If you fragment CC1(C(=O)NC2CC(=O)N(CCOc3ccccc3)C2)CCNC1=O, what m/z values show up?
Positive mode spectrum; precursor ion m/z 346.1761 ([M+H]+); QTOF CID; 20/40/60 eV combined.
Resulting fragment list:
82.0653 30 C5H8N+
110.0608 100 C6H8NO+
143.0822 4 C6H11N2O2+
204.1024 65 C12H14NO2+
252.1349 13 C12H18N3O3+
346.1770 48 C18H24N3O4+
CCS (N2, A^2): 183.9
